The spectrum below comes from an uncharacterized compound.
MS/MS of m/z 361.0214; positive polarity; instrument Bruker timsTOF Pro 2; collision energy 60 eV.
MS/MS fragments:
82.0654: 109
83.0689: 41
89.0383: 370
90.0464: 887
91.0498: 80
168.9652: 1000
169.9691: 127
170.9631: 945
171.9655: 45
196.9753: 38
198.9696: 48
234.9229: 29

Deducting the [M+H]+ adduct from the precursor gives 361.0214 - 1.0073 = 360.0141 Da.
The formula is C13H17BrN2O3S (-0.6 ppm, RDBE 6).
Can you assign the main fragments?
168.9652 C7H6Br+, loss of C6H12N2O3S
90.0464 C7H6+, loss of C6H12BrN2O3S
89.0383 C7H5+, loss of C6H13BrN2O3S
82.0654 C5H8N+, loss of C8H10BrNO3S
Best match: Cc1cc(S(=O)(=O)N2CCC(C(N)=O)CC2)ccc1Br [C13H17BrN2O3S]
